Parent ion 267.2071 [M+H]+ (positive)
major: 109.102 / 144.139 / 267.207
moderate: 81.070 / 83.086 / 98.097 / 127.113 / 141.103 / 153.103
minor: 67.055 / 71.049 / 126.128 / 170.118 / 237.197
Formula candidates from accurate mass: C8H26N8S (-1.1 ppm), C15H26N2O2 (+1.5 ppm), C12H27FN2O3 (-2.8 ppm), C10H27ClN6 (+4.7 ppm), C8H23FN8O (+7.3 ppm). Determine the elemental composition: C15H26N2O2. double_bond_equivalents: 4. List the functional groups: urea. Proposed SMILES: C1COC(C(C)C)C1CNC(=O)NC1CC=CCC1. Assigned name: 1-(cyclohex-3-en-1-yl)-3-{[(2R,3R)-2-(propan-2-yl)oxolan-3-yl]methyl}urea. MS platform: Bruker timsTOF Pro 2. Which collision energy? 20 eV. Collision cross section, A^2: 166.3.
